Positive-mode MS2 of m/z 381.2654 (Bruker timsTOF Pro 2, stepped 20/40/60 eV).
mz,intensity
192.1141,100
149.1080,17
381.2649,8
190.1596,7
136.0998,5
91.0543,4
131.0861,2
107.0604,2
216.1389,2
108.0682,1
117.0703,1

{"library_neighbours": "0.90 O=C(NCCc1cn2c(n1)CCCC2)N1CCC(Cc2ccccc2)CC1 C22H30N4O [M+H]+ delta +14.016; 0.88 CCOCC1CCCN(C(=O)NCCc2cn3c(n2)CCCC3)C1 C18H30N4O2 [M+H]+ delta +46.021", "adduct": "[M+H]+", "candidate_formulas": "C23H32N4O (+1.3 ppm), C19H40O5S (-4.0 ppm), C15H33FN6O4 (+8.9 ppm); 27 CHNOPSFCl formulas within 10 ppm", "formula": "C23H32N4O", "diagnostic_ions": "91.0543 = benzyl/tropylium", "smiles": "c12nc(CCNC(=O)N3CCCC3C(CC)c3ccccc3)cn1CCCC2"}
